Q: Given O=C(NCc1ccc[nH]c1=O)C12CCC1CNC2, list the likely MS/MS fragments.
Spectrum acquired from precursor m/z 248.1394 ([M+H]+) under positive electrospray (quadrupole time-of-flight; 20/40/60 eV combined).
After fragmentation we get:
tall (30-100%): 248.1398, 108.0451, 96.0814
medium (5-30%): 230.1295, 141.1031, 125.0719, 124.0766, 94.0657, 80.0503
short (0-5%): 137.0719, 79.0547, 78.0352, 77.0394
